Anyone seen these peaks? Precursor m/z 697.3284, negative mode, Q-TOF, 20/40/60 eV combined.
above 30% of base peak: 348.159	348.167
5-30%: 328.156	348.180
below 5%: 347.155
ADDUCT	[2M-H]-
FORMULA	C19H24FNO4
RDBE	8
